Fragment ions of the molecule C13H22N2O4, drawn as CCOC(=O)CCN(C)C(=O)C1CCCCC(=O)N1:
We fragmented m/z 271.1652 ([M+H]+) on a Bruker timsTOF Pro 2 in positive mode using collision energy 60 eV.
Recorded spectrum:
65.039|185;
67.055|813;
69.071|214;
70.066|266;
84.081|1000;
94.066|209;
95.049|183;
112.077|194
